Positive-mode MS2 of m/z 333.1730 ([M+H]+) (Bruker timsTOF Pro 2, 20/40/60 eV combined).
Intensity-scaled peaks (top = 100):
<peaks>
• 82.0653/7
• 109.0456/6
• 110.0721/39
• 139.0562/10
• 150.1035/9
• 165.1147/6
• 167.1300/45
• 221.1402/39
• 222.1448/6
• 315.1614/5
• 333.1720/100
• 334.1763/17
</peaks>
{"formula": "C17H21FN4O2", "smiles": "CC(Oc1cccc(F)c1)C(=O)N1CCC(c2nncn2C)CC1"}
